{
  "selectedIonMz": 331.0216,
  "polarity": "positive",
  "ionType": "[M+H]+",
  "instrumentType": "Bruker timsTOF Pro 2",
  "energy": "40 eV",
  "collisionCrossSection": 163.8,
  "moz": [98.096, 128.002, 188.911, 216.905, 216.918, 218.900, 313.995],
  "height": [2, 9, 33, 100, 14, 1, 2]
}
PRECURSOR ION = C13H17BrClN2O+
FRAGMENTS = 216.905 C7H3BrClO+, 188.911 C6H3BrCl+
FORMULA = C13H16BrClN2O
GROUPS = amide, primary amine, benzene ring, piperidine, aryl chloride, aryl bromide
NAME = 1-[1-(2-bromo-5-chlorobenzoyl)piperidin-4-yl]methanamine
SMILES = NCC1CCN(C(=O)c2cc(Cl)ccc2Br)CC1
